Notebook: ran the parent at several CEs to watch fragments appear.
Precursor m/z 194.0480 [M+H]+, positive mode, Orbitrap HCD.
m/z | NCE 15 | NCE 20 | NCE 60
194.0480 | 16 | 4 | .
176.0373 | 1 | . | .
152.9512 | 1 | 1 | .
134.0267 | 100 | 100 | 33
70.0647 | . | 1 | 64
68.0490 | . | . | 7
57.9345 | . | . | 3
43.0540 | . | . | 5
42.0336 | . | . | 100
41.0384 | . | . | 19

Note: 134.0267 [C4H8NO2S+] is the top peak at low CE, replaced by 42.0336 [C2H4N+] once the energy is high.
Q: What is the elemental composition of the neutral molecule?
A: C6H11NO4S
Q: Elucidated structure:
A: O=C(O)CCN1CCCS1(=O)=O
